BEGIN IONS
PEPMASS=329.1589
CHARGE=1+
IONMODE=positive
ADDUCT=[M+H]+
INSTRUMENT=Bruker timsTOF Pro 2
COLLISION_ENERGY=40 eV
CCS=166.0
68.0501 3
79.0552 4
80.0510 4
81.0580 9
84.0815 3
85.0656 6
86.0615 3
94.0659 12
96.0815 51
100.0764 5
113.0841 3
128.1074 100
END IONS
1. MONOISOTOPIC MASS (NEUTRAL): 328.1511
2. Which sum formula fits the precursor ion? C15H20F3N4O+
3. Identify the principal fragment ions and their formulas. 128.1074 C7H14NO+; 100.0764 C5H10NO+; 96.0815 C6H10N+; 86.0615 C4H8NO+; 85.0656 C5H9O+; 84.0815 C5H10N+
4. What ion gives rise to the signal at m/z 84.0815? C5H10N+
5. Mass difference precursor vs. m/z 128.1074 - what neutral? C8H6F3N3
6. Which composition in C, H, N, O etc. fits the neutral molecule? C15H19F3N4O
7. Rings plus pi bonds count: 7
8. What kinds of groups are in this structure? methoxy; tertiary amine; aniline nitrogen; nitrile; pyridine; pyrrolidine; trifluoromethyl
9. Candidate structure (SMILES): COC1CC(CN(C)c2nc(C(F)(F)F)ccc2C#N)N(C)C1
